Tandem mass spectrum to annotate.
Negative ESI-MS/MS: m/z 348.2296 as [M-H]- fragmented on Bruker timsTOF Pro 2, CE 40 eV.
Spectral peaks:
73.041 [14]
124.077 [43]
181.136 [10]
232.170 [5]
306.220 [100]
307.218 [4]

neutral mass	349.2365
precursor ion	C19H30N3O3-
fragments	306.220 C17H28N3O2-; 124.077 C7H10NO-; 73.041 C2H5N2O-
neutral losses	C2H2O (ketene) to 306.220
formula	C19H31N3O3
rdbe	6
groups	amide
smiles	CC(=O)NCC(=O)NCC1CCC(CNC(=O)C2CC23CCC3)CC1
